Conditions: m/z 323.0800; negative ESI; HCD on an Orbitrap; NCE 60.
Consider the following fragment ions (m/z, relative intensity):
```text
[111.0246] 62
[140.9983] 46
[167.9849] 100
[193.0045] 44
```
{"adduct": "[M-H]-", "formula": "C15H17ClN2O4", "fragments": "193.0045 C10H6ClO2-, 167.9849 C7H3ClNO2-", "groups": "imide; methoxy; tertiary amine; benzene ring; morpholine; aryl chloride", "smiles": "COc1ccc(N2C(=O)CC(N3CCOCC3)C2=O)cc1Cl"}
